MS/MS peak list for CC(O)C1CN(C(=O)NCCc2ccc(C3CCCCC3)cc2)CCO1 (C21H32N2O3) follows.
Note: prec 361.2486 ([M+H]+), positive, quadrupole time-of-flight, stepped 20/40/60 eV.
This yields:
105.070 4 C8H9+
114.092 63 C6H12NO+
132.102 94 C6H14NO2+
148.076 3 C9H10NO+
187.149 7 C14H19+
343.239 10 C21H31N2O2+
361.249 100 C21H33N2O3+
